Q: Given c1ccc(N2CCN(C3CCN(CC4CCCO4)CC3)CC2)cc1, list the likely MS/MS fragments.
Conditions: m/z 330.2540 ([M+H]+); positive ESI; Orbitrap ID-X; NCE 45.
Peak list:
weak (below 5%): [330.2546 [C20H32N3O+], 189.1387 [C12H17N2+]]
medium (5-30%): [124.1118 [C8H14N+], 114.0910 [C6H12NO+], 98.0961 [C6H12N+], 85.0644 [C5H9O+], 84.0804 [C5H10N+]]
strong (above 30% of base peak): [168.1382 [C10H18NO+]]
